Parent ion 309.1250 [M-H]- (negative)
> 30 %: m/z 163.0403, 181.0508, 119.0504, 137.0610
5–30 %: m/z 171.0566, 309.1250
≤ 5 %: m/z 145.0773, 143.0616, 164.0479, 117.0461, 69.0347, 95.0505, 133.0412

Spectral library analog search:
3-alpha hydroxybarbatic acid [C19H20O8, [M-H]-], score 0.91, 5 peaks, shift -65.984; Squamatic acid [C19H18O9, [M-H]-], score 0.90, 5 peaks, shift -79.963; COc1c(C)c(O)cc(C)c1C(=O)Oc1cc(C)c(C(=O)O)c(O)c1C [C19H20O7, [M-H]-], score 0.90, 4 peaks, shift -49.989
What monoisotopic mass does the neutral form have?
310.1317
Composition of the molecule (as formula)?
C18H18N2O3
What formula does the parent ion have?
C18H17N2O3-
Exercise: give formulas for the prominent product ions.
171.0566 C10H7N2O-; 163.0403 C9H7O3-; 145.0773 C9H9N2-; 143.0616 C9H7N2-; 137.0610 C8H9O2-; 119.0504 C8H7O-
What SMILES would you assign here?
CCc1cc(C(=O)Cc2nc3ccccc3n2C)c(O)cc1O
Which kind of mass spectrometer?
Orbitrap ID-X
Which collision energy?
45% (normalized)
